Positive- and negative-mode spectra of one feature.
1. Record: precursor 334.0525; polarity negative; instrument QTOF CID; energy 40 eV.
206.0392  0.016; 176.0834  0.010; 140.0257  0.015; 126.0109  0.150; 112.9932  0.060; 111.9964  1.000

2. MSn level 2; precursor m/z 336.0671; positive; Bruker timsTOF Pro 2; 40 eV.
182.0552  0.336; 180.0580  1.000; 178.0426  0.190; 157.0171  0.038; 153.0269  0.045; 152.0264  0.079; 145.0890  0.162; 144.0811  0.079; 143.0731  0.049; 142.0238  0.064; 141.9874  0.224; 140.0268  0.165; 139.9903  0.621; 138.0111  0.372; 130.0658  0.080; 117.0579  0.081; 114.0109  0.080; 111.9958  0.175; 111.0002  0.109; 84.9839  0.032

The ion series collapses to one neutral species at 335.0598 from 334.0525 as [M-H]-, 335.0598 from 336.0671 as [M+H]+.
What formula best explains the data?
C16H15Cl2N3O
Main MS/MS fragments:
from the [M+H]+ precursor, 180.0580 C10H11ClN+; 178.0426 C10H9ClN+; 139.9903 C6H3ClNO+; 138.0111 C7H5ClN+; 111.9958 C5H3ClN+
Which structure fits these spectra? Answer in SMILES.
O=C(NC1CCN(c2cccc(Cl)c2)C1)c1ccncc1Cl
Known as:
3-chloro-N-[1-(3-chlorophenyl)pyrrolidin-3-yl]pyridine-4-carboxamide
